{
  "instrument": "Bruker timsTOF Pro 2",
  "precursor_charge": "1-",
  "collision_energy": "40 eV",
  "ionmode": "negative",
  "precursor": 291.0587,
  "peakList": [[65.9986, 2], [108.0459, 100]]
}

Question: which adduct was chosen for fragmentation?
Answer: [M-H]-
Question: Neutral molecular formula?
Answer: C11H11F3N2O4
Question: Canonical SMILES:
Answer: C(=O)(O)CC(NC(=O)c1cc(C2CC2)on1)C(F)(F)F
